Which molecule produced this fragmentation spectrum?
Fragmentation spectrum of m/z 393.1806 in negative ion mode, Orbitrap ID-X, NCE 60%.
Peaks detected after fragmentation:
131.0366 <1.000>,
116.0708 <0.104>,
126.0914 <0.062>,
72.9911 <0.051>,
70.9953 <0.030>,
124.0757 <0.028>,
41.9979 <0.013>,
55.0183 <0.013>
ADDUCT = [M-H]-
FORMULA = C23H26N2O4
SMILES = CC(C)C(NC(=O)CCn1ccc2cc(OCc3ccccc3)ccc21)C(=O)O
